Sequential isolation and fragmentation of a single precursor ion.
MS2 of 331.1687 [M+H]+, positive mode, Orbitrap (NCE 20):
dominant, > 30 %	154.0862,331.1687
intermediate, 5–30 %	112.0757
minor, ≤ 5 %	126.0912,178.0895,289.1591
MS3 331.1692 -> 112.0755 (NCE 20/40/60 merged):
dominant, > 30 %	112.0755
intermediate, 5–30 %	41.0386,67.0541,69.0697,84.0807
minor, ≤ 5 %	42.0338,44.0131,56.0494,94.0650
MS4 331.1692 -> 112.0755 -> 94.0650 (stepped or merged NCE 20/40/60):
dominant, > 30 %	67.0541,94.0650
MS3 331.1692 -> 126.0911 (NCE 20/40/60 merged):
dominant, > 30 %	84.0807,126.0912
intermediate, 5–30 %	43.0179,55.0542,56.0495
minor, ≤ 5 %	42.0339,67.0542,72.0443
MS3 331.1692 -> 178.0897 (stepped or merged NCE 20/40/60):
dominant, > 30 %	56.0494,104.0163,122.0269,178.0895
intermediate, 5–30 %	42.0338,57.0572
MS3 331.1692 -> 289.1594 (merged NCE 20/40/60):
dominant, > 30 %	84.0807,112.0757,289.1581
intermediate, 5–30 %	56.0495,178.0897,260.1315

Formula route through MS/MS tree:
C15H27N2O4S+ -(C9H17NO3S)-> C6H10NO+ -(H2O)-> C6H8N+
C15H27N2O4S+ -(C8H15NO3S)-> C7H12NO+
C15H27N2O4S+ -(C8H11NO2)-> C7H16NO2S+
C15H27N2O4S+ -(C2H2O)-> C13H25N2O3S+
formula: C15H26N2O4S
smiles: CC(=O)N1CCCC(C(=O)N2CCC(C)(C)S(=O)(=O)CC2)C1
